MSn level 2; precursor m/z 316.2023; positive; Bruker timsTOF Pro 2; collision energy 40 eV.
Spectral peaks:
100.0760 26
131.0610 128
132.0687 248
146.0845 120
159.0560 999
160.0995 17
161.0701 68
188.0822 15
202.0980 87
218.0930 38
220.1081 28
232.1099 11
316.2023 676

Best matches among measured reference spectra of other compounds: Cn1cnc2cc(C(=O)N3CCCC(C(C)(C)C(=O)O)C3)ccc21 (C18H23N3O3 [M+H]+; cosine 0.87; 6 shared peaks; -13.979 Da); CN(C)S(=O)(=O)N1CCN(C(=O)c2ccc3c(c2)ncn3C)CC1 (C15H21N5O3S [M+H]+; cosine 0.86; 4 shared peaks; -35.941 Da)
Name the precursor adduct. [M+H]+
Which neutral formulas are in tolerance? C18H25N3O2 (+1.1 ppm), C15H26FN3O3 (-2.5 ppm), C15H29ClF3N (+3.0 ppm), C16H30NO3P (-4.1 ppm); 18 CHNOPSFCl formulas within 10 ppm
Predicted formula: C18H25N3O2
Loss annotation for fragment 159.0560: C9H19NO
Top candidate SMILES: CC(C)CC1CCOCCN1C(=O)c1ccc2c(c1)ncn2C
